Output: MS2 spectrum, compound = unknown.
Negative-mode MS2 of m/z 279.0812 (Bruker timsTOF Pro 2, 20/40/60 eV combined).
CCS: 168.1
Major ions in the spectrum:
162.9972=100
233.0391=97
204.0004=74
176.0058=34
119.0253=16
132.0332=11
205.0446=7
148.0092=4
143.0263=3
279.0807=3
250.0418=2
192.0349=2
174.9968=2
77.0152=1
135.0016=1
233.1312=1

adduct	[M-H]-
formula	C13H16N2O3S
smiles	CCOC(=O)CSc1nc2ccc(OCC)cc2[nH]1
